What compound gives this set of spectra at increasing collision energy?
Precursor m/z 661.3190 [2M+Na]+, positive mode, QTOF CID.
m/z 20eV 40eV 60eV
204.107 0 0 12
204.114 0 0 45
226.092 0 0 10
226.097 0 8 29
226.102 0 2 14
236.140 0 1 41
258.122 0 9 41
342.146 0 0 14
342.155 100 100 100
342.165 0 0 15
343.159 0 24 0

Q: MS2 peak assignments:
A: 342.155 C15H21N5NaO3+; 258.122 C12H17N3NaO2+; 236.140 C12H18N3O2+; 204.114 C11H14N3O+
Q: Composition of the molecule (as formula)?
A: C15H21N5O3
Q: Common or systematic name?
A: 6-ethyl-2-{[(2R,4S)-4-methoxy-2-(3-methyl-1,2,4-oxadiazol-5-yl)pyrrolidin-1-yl]methyl}pyrimidin-4-ol
Q: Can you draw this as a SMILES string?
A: CCc1cc(O)nc(CN2CC(OC)CC2c2nc(C)no2)n1
